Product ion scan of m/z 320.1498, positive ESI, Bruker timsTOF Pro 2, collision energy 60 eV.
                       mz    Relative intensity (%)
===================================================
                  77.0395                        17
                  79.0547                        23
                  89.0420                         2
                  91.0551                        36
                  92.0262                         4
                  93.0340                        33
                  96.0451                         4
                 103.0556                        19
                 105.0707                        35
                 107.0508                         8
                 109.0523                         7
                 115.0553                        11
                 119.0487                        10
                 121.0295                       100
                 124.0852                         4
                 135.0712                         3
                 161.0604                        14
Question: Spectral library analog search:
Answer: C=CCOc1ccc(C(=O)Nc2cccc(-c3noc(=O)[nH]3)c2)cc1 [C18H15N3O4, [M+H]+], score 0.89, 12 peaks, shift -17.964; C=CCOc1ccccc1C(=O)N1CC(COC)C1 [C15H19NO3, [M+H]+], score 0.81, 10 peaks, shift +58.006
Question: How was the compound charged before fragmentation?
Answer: [M+H]+
Question: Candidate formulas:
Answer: C9H23ClFN5O4 (+0.8 ppm), C17H21NO5 (+1.7 ppm), C15H23F2NO2S (+2.4 ppm), C9H24Cl2FN7 (-9.1 ppm), C15H20F3NO3 (+9.4 ppm); 35 CHNOPSFCl formulas within 10 ppm
Question: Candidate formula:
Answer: C17H21NO5
Question: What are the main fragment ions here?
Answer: 161.0604 C10H9O2+, 121.0295 C7H5O2+, 105.0707 C8H9+, 103.0556 C8H7+, 93.0340 C6H5O+, 91.0551 C7H7+, 79.0547 C6H7+, 77.0395 C6H5+
Question: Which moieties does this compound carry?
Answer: carboxylic acid; amide; benzene ring
Question: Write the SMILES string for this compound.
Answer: C=CCOc1ccc(C(=O)NC2(CC(=O)O)CCOCC2)cc1
